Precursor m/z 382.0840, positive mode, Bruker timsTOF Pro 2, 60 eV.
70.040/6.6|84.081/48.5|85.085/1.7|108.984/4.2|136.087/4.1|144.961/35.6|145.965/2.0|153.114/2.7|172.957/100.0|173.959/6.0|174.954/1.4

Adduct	[M+H]+
Formula	C16H17Cl2N5O2
Precursor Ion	C16H18Cl2N5O2+
Fragments	172.957 C7H3Cl2O+, 144.961 C6H3Cl2+, 108.984 C6H2Cl+, 84.081 C5H10N+, 70.040 C2H4N3+
Rdbe	10
Groups	amide; benzene ring; piperidine; aryl chloride
Smiles	O=C(NCC(=O)N1CCCCC1c1nc[nH]n1)c1ccc(Cl)c(Cl)c1
